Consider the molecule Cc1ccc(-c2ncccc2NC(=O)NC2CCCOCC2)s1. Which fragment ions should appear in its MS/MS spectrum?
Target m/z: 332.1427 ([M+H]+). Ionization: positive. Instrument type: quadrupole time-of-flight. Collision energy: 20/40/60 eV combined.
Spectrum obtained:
strong (>30%): 191.065 [C10H11N2S+] 217.044 [C11H9N2OS+] 332.143 [C17H22N3O2S+]
medium (5-30%): 199.033 [C11H7N2S+]
weak (<5%): 155.062 157.077 158.084 184.064 [C11H8N2O+]
Collision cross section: 182.0
